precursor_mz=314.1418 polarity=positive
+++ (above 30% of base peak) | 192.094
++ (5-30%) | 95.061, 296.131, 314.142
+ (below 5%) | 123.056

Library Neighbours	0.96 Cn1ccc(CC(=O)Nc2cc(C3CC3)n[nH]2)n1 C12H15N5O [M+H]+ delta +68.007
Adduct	[M+H]+
Candidate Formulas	C16H16FN5O (+2.0 ppm), C12H21F2NO6 (+2.6 ppm), C15H20FNO5 (+6.3 ppm), C13H26ClFNO2P (-9.1 ppm); 34 CHNOPSFCl formulas within 10 ppm
Formula	C16H16FN5O
Smiles	Cc1cc(CC(=O)Nc2cc(C)n(-c3cccc(F)c3)n2)n[nH]1
Instrument	Bruker timsTOF Pro 2
Collision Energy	20 eV
Ccs	176.6
